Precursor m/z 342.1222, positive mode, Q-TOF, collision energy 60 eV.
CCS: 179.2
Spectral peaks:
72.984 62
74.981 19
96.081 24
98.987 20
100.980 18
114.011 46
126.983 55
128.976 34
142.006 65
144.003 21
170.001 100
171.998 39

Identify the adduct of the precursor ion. [M+H]+
Anyone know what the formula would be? C15H20ClN3O4
Resolved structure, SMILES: N1(C(=O)c2cnc(OC)c(Cl)c2)CCCC(O)(CC(=O)NC)C1
